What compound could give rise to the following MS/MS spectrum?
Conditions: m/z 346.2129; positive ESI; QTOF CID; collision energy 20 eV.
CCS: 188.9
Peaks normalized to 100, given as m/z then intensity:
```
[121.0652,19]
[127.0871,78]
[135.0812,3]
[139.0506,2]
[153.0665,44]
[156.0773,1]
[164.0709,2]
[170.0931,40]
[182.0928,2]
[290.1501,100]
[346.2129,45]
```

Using [M+H]+, the arithmetic 346.2129 - 1.0073 gives 345.2056 Da for M.
Neutral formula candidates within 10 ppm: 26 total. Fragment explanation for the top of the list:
C12H27N9OS -0.9 ppm, 99%
C19H27N3O3 +1.1 ppm, 100%
C14H28ClN7O +3.6 ppm, 100%
C13H28N7O2P +4.1 ppm, 100%
C12H24FN9O2 +5.6 ppm, 100%
Candidate C19H27N3O3 preferred (+1.1 ppm, RDBE 8); candidates such as C14H28ClN7O achieve the same coverage only with more heteroatom kinds.
Identify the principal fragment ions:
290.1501 C15H20N3O3+, loss of butene (C4H8)
170.0931 C7H12N3O2+, loss of C12H16O
153.0665 C7H9N2O2+, loss of C12H19NO
127.0871 C6H11N2O+, loss of C13H17NO2
121.0652 C8H9O+, loss of C11H19N3O2
Fragment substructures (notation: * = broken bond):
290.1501 *Oc1cc(C)ccc1CNC(=O)c1c(C)nn(C)c1OC
170.0931 *NC(=O)c1c(C)nn(C)c1OC
153.0665 *C(=O)c1c(C)nn(C)c1OC
127.0871 *c1c(C)nn(C)c1OC
Note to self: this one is COc1c(C(=O)NCc2ccc(C)cc2OC(C)(C)C)c(C)nn1C, C19H27N3O3.
